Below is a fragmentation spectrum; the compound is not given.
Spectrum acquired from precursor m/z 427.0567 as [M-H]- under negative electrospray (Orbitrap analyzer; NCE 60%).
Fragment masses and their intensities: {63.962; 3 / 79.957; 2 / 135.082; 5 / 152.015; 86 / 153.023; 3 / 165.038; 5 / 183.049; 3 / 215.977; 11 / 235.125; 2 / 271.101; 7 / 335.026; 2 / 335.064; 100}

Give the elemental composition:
C18H21ClN2O4S2
Any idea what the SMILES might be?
Cc1cc(C)c(S(=O)(=O)Nc2ccc(Cl)c(N3CCCS3(=O)=O)c2)c(C)c1
